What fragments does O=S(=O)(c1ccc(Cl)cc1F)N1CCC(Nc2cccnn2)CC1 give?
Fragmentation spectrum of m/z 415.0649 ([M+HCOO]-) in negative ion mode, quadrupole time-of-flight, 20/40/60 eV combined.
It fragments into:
idx  m/z  Rel. Int.
1  94.0409  0.026
2  108.9850  0.061
3  120.0565  0.032
4  128.9917  0.411
5  148.0880  0.100
6  177.1148  0.030
7  192.9532  0.178
8  202.0182  0.024
9  204.0335  0.109
10  267.9951  0.115
11  321.0470  0.081
12  349.0525  0.429
13  369.0594  1.000
14  415.0634  0.023
